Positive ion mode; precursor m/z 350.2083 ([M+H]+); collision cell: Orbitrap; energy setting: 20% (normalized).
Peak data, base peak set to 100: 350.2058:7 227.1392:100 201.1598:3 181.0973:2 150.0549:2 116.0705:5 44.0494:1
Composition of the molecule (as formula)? C18H27N3O4
Structure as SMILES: CCOCC(=O)NCC1CCN(C(=O)Nc2ccccc2OC)CC1
